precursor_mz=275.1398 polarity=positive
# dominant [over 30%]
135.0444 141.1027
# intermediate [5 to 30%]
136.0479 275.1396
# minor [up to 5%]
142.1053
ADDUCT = [M+H]+
NEUTRAL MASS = 274.1317
FORMULA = C15H18N2O3
SMILES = Cc1ccc(O)c(C(=O)N2CCN3C(=O)CCC3C2)c1
INSTRUMENT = Bruker timsTOF Pro 2
COLLISION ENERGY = 20 eV
CCS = 165.6
